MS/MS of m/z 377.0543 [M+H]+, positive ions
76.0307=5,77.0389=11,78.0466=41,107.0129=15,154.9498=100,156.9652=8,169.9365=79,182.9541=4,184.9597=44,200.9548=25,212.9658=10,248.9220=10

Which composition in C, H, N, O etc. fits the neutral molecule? C14H21BrN2O3S. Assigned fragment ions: 248.9220 C7H6BrO3S+; 184.9597 C7H6BrO+; 169.9365 C6H3BrO+; 156.9652 C6H6Br+; 154.9498 C6H4Br+; 78.0466 C6H6+; 77.0389 C6H5+; 76.0307 C6H4+. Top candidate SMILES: c1(S(=O)(=O)N2CCCC(C(C)N)C2)ccc(OC)c(Br)c1. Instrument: Bruker timsTOF Pro 2. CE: 60 eV. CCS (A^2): 181.1.
